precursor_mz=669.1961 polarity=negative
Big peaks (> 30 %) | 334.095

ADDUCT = [2M-H]-
FORMULA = C17H13N5O3
INSTRUMENT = Bruker timsTOF Pro 2
COLLISION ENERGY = 20 eV
CCS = 260.2
